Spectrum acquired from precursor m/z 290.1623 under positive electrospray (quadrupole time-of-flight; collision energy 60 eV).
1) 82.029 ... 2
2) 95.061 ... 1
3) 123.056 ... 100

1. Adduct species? [M+H]+
2. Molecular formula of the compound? C14H19N5O2
3. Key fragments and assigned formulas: 123.056 C6H7N2O+
4. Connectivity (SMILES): C1CCC(NC(=O)c2cnn(C)c2C)C1Oc1cn[nH]c1
